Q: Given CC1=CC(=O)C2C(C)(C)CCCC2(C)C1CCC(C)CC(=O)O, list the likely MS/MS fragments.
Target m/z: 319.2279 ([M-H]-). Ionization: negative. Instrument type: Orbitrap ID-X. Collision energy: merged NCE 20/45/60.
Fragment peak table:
189.128: 24
205.159: 13
259.206: 16
275.237: 15
319.226: 100
